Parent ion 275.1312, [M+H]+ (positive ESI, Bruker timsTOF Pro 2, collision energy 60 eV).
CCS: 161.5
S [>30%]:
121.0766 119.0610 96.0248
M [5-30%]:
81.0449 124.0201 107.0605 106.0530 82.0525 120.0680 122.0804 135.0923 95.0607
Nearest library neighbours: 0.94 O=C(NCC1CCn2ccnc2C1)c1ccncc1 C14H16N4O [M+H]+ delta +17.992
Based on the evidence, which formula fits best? C14H15FN4O
Which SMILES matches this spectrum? O=C(NCC1CCn2ccnc2C1)c1ccncc1F
